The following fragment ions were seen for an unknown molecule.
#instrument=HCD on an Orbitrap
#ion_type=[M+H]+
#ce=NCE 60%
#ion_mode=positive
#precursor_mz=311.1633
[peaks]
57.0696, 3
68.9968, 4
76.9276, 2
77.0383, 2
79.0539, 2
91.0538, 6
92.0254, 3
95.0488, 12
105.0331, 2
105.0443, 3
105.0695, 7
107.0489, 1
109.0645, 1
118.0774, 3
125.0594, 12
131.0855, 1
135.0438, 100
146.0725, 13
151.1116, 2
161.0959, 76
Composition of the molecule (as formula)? C20H22O3. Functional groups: ketone, methoxy, benzene ring. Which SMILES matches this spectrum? COc1ccc(C(=O)CC(=O)c2ccc(C(C)(C)C)cc2)cc1. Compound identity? Avobenzone.
